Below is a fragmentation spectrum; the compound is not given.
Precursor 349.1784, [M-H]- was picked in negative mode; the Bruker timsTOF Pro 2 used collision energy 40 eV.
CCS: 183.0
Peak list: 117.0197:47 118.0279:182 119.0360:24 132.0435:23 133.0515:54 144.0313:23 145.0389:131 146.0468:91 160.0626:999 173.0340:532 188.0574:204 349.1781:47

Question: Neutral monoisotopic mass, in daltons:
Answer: 350.1855
Question: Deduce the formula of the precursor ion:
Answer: C19H21N6O-
Question: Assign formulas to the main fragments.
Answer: 188.0574 C8H6N5O-, 173.0340 C7H3N5O-, 160.0626 C7H6N5-
Question: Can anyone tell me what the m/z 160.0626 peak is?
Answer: C7H6N5-
Question: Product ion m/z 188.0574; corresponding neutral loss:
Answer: C11H15N
Question: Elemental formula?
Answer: C19H22N6O
Question: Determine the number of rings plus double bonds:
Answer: 12
Question: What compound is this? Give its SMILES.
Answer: CN(CC1(c2ccccc2)CC1)C(=O)CN(C)c1ncnc2nc[nH]c12
Question: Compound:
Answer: N-methyl-2-[methyl(7H-purin-6-yl)amino]-N-[(1-phenylcyclopropyl)methyl]acetamide
